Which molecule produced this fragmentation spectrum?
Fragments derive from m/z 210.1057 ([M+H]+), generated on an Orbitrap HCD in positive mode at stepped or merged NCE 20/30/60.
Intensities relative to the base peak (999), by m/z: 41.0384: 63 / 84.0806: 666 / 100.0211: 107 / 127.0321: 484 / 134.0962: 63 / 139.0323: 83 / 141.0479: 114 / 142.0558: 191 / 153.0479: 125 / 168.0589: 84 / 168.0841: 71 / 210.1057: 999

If [M+H]+ is correct, the neutral compound is 210.1057 - 1.0073 = 209.0984 Da.
Got 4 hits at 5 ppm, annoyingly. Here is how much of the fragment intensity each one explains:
C9H17ClFNO +0.7 ppm, 65%
C10H15N3S -1.2 ppm, 100%
C8H17FNO2P +1.6 ppm, 59%
C7H13F2N3O2 +4.0 ppm, 36%
m/z 142.0558: C6H10N2S+ (C10H15N3S); unassigned (C9H17ClFNO).
Assigned: C10H15N3S; ppm error -1.2; rings + double bonds 5.
Interpretation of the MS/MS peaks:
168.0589 C7H10N3S+, loss of C3H6
153.0479 C7H9N2S+, loss of C3H7N
142.0558 C6H10N2S+, loss of C4H6N
141.0479 C6H9N2S+, loss of C4H7N
139.0323 C6H7N2S+, loss of C4H9N
127.0321 C5H7N2S+, loss of C5H9N
84.0806 C5H10N+, loss of C5H6N2S
Parts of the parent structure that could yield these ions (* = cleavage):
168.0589 *N1CCc2nc(N)sc2CC1
Solution: Talipexole (C10H15N3S), SMILES C=CCN1CCc2nc(N)sc2CC1.
So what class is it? Azepines
